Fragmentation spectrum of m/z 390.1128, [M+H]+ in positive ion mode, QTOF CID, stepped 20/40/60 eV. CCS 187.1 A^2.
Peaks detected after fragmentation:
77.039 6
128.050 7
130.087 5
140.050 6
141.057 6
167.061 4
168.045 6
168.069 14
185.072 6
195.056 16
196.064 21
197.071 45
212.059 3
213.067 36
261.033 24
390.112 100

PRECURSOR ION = C18H20N3O5S+
FRAGMENTS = 261.033 C12H9N2O3S+; 197.071 C12H9N2O+; 196.064 C6H14NO4S+; 195.056 C12H7N2O+; 168.069 C5H14NO3S+
FORMULA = C18H19N3O5S
GROUPS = methoxy; sulfonamide; benzene ring; pyridine
SMILES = COC1COCC1N(C)S(=O)(=O)c1cnc2onc(-c3ccccc3)c2c1
